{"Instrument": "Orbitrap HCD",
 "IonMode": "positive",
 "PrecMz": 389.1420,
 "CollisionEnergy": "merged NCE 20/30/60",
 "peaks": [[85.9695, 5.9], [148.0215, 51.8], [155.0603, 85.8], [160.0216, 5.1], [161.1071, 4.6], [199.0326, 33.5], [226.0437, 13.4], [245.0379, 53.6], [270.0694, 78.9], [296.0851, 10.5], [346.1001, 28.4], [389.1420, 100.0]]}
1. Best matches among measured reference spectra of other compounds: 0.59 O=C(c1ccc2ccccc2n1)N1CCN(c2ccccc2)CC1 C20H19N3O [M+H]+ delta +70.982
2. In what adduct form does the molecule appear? [M+H]+
3. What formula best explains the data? C22H20N4OS
4. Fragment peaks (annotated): 346.1001 C20H16N3OS+, 270.0694 C14H12N3OS+, 226.0437 C12H8N3S+, 199.0326 C11H7N2S+, 155.0603 C10H7N2+
5. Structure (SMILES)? O=C(c1csc(-c2cc3ccccc3[nH]2)n1)N1CCN(c2ccccc2)CC1
